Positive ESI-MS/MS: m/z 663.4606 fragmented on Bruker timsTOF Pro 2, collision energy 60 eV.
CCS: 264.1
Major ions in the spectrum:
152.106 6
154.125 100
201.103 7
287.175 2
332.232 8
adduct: [2M+H]+
formula: C19H29N3O2
fragments: 332.232 C19H30N3O2+; 201.103 C12H13N2O+; 154.125 C9H16NO+; 152.106 C9H14NO+
rdbe: 7
name: 4-(cyclobutylmethyl)-N-{3-[(dimethylamino)methyl]phenyl}morpholine-3-carboxamide
smiles: CN(C)Cc1cccc(NC(=O)C2COCCN2CC2CCC2)c1
